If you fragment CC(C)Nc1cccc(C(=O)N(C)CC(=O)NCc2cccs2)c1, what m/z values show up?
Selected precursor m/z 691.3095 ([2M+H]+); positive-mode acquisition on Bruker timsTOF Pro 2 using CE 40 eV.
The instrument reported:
233.1285 999 C13H17N2O2+
162.0915 143 C10H12NO+
205.1341 128 C12H17N2O+
148.1124 50
Ion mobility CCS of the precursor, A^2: 257.8
